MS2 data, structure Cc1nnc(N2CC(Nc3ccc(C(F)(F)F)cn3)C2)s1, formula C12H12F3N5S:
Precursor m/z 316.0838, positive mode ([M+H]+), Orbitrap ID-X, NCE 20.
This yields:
- above 30% of base peak: 154.0431, 201.0632, 316.0834
- 5-30%: 95.0602
- below 5%: 54.0338
